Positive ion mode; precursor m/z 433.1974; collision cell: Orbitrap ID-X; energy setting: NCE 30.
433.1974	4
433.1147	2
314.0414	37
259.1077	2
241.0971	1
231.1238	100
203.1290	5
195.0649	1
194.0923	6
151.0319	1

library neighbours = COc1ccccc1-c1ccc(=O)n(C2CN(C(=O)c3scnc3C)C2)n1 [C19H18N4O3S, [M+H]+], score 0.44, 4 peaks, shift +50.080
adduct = [M+H]+
neutral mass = 432.1910
formula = C23H24N6O3
precursor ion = C23H25N6O3+
fragments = 231.1238 C12H15N4O+, 203.1290 C11H15N4+
